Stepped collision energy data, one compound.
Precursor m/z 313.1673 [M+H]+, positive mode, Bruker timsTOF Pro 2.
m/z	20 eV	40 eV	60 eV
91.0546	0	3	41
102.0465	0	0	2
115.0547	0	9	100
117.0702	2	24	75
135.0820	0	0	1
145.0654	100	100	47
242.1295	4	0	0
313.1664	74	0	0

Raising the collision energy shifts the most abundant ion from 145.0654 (C10H9O+) to 115.0547 (C9H7+).
formula	C17H20N4O2
smiles	Cc1n[nH]c(C2CN(C(=O)c3ccc4c(c3)CCC4)CCO2)n1
